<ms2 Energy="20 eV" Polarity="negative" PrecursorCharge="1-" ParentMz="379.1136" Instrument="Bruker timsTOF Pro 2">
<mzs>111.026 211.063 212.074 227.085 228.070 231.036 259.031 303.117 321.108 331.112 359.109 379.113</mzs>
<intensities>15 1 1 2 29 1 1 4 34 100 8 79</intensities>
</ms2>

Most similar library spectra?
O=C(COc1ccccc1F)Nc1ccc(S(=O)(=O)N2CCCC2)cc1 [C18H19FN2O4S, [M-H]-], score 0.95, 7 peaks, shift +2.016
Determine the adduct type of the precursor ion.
[M-H]-
What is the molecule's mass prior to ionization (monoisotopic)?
380.1206
Predicted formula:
C18H21FN2O4S
Translate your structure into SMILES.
CCN(CC)S(=O)(=O)c1ccc(NC(=O)COc2ccccc2F)cc1
